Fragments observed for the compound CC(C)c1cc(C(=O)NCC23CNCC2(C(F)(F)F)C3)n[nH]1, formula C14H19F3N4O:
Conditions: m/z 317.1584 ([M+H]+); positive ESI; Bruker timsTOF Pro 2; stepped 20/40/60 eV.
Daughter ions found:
- Strong (30-100%): 137.0715 [C7H9N2O+] / 164.0689 [C7H9F3N+] / 317.1591 [C14H20F3N4O+]
- Medium (5-30%): 94.0654 [C6H8N+] / 122.0480 [C6H6N2O+] / 144.0627 / 154.0980 [C7H12N3O+] / 299.1485 [C14H18F3N4+]
- Weak (0-5%): 80.0496 [C5H6N+] / 94.0528 [C5H6N2+] / 97.0452 / 115.0359 [C6H5F2+] / 162.0527 [C7H7F3N+]
